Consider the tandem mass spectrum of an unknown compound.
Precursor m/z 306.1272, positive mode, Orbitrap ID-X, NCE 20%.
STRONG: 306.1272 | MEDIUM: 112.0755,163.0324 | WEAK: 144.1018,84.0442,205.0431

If [M+H]+ is correct, the neutral compound is 306.1272 - 1.0073 = 305.1199 Da.
The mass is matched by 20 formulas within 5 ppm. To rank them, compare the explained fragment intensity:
C15H19N3O2S +0.4 ppm, 100%
C14H21ClFNO3 +1.7 ppm, 100%
C13H21FNO4P +2.3 ppm, 58%
C12H20FN3O3S -3.3 ppm, 58%
C12H17F2N3O4 +4.0 ppm, 58%
Equal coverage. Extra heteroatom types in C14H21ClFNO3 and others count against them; C15H19N3O2S stands (+0.4 ppm, RDBE 8).
Peak-by-peak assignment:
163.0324 C8H7N2S+, loss of C7H13NO2
112.0755 C6H10NO+, loss of C9H10N2OS
Structure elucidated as COCCCNC(=O)C1CN(c2nc3ccccc3s2)C1; its formula is C15H19N3O2S.
